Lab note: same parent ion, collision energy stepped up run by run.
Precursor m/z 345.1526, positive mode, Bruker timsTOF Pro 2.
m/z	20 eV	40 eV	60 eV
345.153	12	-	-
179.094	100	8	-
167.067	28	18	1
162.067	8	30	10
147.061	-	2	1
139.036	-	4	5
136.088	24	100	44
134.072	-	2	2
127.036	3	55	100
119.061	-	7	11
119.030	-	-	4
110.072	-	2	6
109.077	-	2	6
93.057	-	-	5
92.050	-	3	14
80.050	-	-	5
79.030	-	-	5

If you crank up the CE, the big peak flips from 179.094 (C8H11N4O+) to 127.036 (C7H5F2+).
Precursor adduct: [M+H]+. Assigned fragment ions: 179.094 C8H11N4O+, 167.067 C10H9F2+, 162.067 C8H8N3O+, 127.036 C7H5F2+, 119.061 C7H7N2+. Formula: C18H18F2N4O. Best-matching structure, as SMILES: O=C(Nc1ccc(C2CC2)nn1)NC1(c2c(F)cccc2F)CCC1.
